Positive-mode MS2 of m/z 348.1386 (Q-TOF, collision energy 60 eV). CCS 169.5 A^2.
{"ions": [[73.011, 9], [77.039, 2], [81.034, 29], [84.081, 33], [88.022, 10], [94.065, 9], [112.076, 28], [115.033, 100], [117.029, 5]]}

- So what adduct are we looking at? [M+H]+
- What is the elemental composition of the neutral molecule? C17H21N3O3S
- Structure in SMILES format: Cc1csc(NC(=O)C2CCN(C(=O)CCc3ccco3)CC2)n1
